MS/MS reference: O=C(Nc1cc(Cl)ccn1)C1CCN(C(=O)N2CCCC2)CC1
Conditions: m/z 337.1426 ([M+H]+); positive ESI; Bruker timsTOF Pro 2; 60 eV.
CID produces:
129.022 (100) <C5H6ClN2+>
111.995 (92) <C5H3ClN+>
98.060 (68) <C5H8NO+>
155.001 (61) <C6H4ClN2O+>
84.081 (38) <C5H10N+>
67.054 (24) <C5H7+>
112.076 (22) <C6H10NO+>
94.065 (18) <C6H8N+>
76.018 (10) <C5H2N+>
190.028 (6)
65.039 (5) <C5H5+>
70.065 (4) <C4H8N+>
110.060 (4) <C6H8NO+>
82.064 (4) <C5H8N+>
78.033 (3) <C5H4N+>
205.051 (3)
77.039 (3) <C6H5+>
CCS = 176.3
